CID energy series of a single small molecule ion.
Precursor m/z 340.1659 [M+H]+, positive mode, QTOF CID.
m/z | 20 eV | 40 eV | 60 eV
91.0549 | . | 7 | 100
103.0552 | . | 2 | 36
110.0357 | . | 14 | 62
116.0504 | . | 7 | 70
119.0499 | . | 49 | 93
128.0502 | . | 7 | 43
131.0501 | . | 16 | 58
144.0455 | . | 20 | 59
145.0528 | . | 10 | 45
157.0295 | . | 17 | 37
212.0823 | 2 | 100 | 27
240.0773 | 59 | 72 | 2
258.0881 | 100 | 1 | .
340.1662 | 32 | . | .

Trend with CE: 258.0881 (C13H12N3O3+) dominant early, 91.0549 (C7H7+) dominant late.
1. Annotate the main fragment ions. 258.0881 C13H12N3O3+; 240.0773 C13H10N3O2+; 212.0823 C12H10N3O+; 157.0295 C10H5O2+; 145.0528 C9H7NO+; 144.0455 C9H6NO+; 131.0501 C9H7O+; 128.0502 C9H6N+
2. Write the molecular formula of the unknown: C19H21N3O3
3. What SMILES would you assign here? O=C1OC(C(=O)Nc2ccnn2C2CCCCC2)Cc2ccccc21
4. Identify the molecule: N-(1-cyclohexyl-1H-pyrazol-5-yl)-1-oxo-3,4-dihydro-1H-2-benzopyran-3-carboxamide
